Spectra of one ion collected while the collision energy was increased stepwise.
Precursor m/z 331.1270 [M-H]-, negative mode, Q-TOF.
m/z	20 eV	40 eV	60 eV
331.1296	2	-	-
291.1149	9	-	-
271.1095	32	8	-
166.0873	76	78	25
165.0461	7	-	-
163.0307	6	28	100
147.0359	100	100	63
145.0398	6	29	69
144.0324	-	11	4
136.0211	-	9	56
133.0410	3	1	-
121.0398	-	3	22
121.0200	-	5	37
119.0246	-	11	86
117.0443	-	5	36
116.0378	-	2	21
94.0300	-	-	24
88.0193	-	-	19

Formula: C15H19F3N2O3
Smiles: CC1OCCCC1C(=O)NCc1ccncc1OCC(F)(F)F
